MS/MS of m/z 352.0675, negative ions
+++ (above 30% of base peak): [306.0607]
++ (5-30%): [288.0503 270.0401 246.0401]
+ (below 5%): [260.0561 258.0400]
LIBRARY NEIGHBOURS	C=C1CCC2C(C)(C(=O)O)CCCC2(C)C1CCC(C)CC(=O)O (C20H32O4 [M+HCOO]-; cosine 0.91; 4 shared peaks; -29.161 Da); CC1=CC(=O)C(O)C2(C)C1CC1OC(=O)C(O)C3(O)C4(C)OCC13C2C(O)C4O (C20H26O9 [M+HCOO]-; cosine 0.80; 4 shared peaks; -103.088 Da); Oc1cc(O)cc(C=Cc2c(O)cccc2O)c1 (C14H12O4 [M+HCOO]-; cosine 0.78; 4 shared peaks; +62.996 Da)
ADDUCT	[M+HCOO]-
FORMULA	C14H13NO7
PRECURSOR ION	C15H14NO9-
FRAGMENTS	306.0607 C14H12NO7-, 288.0503 C14H10NO6-, 246.0401 C12H8NO5-
CLASS	Benzoquinolines
NP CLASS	Alkaloids / Tyrosine alkaloids
SMILES	O=C1NC2C(=CC(O)C(O)C2O)c2cc3c(c(O)c21)OCO3
NAME	Narciclasine
MAIN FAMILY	Amaryllidaceae
INSTRUMENT	Orbitrap ID-X
COLLISION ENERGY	NCE 20
